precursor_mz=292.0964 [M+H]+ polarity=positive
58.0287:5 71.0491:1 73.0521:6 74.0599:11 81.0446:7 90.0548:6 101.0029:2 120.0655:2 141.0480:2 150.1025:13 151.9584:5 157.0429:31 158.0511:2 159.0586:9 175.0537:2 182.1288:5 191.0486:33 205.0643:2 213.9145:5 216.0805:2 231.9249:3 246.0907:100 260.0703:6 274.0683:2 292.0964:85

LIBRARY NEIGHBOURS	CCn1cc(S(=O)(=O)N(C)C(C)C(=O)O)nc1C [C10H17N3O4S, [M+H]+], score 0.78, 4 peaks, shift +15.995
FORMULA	C10H17N3O5S
FRAGMENTS	260.0703 C9H14N3O4S+, 246.0907 C9H16N3O3S+, 157.0429 C6H9N2OS+, 74.0599 C3H8NO+, 73.0521 C3H7NO+
GROUPS	carboxylic acid; methoxy; sulfonamide; imidazole
SMILES	c1(S(=O)(=O)NC(COC)C(=O)O)cnc(C(C)C)[nH]1
INSTRUMENT	Orbitrap ID-X
COLLISION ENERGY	20% (normalized)
